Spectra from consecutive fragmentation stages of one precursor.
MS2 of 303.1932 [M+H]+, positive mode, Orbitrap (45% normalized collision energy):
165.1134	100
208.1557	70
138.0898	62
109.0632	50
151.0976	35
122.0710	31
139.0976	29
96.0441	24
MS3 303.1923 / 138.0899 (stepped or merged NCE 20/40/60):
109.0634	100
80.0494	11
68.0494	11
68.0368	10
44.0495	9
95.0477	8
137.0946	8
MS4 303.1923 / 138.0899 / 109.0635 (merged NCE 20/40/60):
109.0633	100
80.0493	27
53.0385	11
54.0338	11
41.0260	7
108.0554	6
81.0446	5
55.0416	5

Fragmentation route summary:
C15H23N6O+, minus C9H13N2O gives C6H10N4+, minus CH3N gives C5H7N3+
Which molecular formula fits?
C15H22N6O
Suggested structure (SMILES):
Cc1oncc1CN1CCN(c2ccc(N(C)C)nn2)CC1
